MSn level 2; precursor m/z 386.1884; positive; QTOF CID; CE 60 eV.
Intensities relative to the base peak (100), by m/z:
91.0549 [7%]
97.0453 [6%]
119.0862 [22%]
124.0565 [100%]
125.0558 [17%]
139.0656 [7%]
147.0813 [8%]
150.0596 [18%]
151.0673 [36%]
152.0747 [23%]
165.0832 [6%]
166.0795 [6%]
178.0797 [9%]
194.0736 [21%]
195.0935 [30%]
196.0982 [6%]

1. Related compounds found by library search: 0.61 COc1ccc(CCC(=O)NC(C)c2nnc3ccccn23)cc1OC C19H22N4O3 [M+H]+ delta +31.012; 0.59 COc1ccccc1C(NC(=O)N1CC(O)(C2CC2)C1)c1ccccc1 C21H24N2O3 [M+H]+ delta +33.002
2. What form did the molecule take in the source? [M+H]+
3. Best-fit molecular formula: C21H24FN3O3
4. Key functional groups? amide, benzene ring, pyridine, morpholine, aryl fluoride
5. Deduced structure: C1CN(c2ncc(CNC(=O)C3Cc4cc(C)c(C)cc4O3)cc2F)CCO1
6. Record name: N-{[5-fluoro-6-(morpholin-4-yl)pyridin-3-yl]methyl}-5,6-dimethyl-2,3-dihydro-1-benzofuran-2-carboxamide
